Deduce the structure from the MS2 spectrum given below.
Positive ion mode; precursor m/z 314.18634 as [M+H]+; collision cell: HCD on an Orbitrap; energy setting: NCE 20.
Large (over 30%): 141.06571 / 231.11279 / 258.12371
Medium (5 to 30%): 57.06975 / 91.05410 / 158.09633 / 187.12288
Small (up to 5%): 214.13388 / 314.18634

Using [M+H]+, the arithmetic 314.18634 - 1.0073 gives 313.1791 Da for M.
Against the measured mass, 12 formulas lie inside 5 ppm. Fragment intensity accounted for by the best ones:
C18H23N3O2 +0.1 ppm, 100%
C9H25FN7O2P -0.2 ppm, 66%
C10H25ClFN7O -0.8 ppm, 58%
C8H21F2N9O2 +1.4 ppm, 66%
Since C18H23N3O2 explains more fragment intensity than any rival, it was chosen (+0.1 ppm, RDBE 9).
Assigned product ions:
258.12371 C14H16N3O2+, loss of butene (C4H8)
231.11279 C13H15N2O2+, loss of C5H9N
187.12288 C12H15N2+, loss of C6H9NO2
158.09633 C11H12N+, loss of C7H12N2O2
91.05410 C7H7+, loss of C11H17N3O2; benzyl/tropylium
57.06975 C4H9+, loss of C14H15N3O2; butyl cation
Fragment-to-structure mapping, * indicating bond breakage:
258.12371 *OC(=O)N1CC2CC1C(C#N)N2Cc1ccccc1
231.11279 *OC(=O)N1CC2CC1C(*)N2Cc1ccccc1
187.12288 *C1C2CC(CN2*)N1Cc1ccccc1
91.05410 *Cc1ccccc1
What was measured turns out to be CC(C)(C)OC(=O)N1CC2CC1C(C#N)N2Cc1ccccc1, i.e. C18H23N3O2.
